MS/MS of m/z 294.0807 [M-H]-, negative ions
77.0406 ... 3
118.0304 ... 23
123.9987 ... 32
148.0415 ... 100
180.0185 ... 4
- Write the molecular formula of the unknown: C14H17NO4S
- Can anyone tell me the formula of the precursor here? C14H16NO4S-
- Which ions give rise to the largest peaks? 123.9987 C6H4OS-, 118.0304 C7H4NO-, 77.0406 C6H5-
- 2D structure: CS(=O)c1ccc(C(=O)N2CCC(C)(C(=O)O)C2)cc1
- MS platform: Bruker timsTOF Pro 2
- CE: 60 eV
- Collision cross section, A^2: 181.8
